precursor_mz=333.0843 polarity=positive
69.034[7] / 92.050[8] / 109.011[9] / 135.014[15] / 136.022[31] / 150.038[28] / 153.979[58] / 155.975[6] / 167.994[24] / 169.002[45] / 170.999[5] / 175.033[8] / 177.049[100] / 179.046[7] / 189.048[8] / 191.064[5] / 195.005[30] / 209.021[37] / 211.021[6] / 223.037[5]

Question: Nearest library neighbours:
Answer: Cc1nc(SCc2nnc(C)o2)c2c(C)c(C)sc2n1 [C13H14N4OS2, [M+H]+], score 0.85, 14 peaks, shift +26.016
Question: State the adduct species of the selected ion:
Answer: [M+H]+
Question: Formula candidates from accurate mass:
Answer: C17H11F3N2O2 (-0.7 ppm), C15H16N4OS2 (+1.4 ppm), C19H15ClF2O (-2.8 ppm), C13H16O10 (+8.1 ppm); 92 CHNOPSFCl formulas within 10 ppm
Question: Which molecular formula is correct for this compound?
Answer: C15H16N4OS2
Question: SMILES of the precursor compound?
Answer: Cc1nc(SCc2nnc(C3CC3)o2)c2c(C)c(C)sc2n1
Question: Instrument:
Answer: Bruker timsTOF Pro 2
Question: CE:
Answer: 60 eV
Question: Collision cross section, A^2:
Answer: 177.5
